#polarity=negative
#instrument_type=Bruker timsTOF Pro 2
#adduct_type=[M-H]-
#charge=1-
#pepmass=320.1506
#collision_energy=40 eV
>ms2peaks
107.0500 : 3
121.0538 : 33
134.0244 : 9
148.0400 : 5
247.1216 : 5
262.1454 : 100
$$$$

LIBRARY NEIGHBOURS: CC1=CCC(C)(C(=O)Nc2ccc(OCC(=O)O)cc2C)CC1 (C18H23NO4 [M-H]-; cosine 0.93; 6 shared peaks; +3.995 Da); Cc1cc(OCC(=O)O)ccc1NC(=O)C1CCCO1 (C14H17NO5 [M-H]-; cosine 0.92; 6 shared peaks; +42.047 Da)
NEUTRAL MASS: 321.1576
CANDIDATE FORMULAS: C13H19F4N5 (+0.7 ppm), C17H23NO5 (+0.8 ppm), C21H23NS (+8.6 ppm); 28 CHNOPSFCl formulas within 10 ppm
FORMULA: C17H23NO5
GROUPS: carboxylic acid; amide; benzene ring
SMILES: Cc1cc(OCC(=O)O)ccc1NC(=O)C(C)C1CCOCC1
